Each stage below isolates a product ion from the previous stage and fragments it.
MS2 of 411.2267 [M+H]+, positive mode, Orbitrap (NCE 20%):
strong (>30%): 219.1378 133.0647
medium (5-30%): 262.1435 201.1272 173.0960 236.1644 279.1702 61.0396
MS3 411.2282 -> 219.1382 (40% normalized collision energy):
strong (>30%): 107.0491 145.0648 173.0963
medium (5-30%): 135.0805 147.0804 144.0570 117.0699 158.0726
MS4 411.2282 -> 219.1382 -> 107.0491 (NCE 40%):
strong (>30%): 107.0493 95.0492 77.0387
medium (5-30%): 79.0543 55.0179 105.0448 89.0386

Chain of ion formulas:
C24H31N2O4+ -(C10H12N2O2)-> C14H19O2+ -(C7H12O)-> C7H7O+
Suggest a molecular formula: C24H30N2O4. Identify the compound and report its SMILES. CCOc1ccc(C2(CNC(=O)NC3CCc4c(O)cccc43)CCOCC2)cc1.
